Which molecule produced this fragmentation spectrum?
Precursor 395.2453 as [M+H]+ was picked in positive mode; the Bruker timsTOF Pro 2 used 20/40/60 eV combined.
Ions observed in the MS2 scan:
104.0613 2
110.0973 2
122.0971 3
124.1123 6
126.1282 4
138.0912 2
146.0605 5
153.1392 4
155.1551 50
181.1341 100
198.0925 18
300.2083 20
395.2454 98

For [M+H]+ the neutral molecule weighs 395.2453 - 1.0073 = 394.2380.
Accurate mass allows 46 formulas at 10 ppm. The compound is C23H30N4O2 (+2.9 ppm, 11 rings plus double bonds).
The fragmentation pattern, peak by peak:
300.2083 C18H26N3O+, loss of C5H5NO
198.0925 C13H12NO+, loss of C10H19N3O
181.1341 C10H17N2O+, loss of C13H14N2O
155.1551 C9H19N2+, loss of C14H12N2O2
153.1392 C9H17N2+, loss of C14H14N2O2
146.0605 C9H8NO+, loss of C14H23N3O
126.1282 C8H16N+, loss of C15H15N3O2
124.1123 C8H14N+, loss of C15H17N3O2
Candidate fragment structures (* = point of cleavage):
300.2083 *Cc1ccc(CNC(=O)N2CCC3(CCCN(C)C3)C2)cc1
198.0925 *Cc1ccc(Cn2ccccc2=O)cc1
181.1341 *C(=O)N1CCC2(CCCN(C)C2)C1
155.1551 *N1CCC2(CCCN(C)C2)C1
All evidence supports C23H30N4O2 with the connectivity CN1CCCC2(CCN(C(=O)NCc3ccc(Cn4ccccc4=O)cc3)C2)C1.
